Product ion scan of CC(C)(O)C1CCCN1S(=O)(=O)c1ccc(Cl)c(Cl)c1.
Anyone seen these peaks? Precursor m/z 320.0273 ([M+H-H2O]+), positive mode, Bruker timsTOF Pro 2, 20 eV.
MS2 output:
n;m/z;INTENSITY
1;110.097;0.49
2;144.961;0.10
3;172.967;0.06
4;208.923;0.33
5;210.938;0.03
6;320.028;1.00
